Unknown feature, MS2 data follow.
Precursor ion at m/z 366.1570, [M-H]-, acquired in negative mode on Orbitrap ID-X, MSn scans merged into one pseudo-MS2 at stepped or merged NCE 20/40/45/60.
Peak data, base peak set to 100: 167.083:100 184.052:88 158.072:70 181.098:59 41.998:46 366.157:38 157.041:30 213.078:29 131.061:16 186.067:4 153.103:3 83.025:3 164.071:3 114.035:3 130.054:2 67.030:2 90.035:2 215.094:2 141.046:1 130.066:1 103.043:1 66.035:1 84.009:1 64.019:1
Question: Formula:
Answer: C19H21N5O3
Question: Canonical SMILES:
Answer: O=C(CN1C(=O)NC2(CCCCC2)C1=O)Nc1cccc(-c2cn[nH]c2)c1
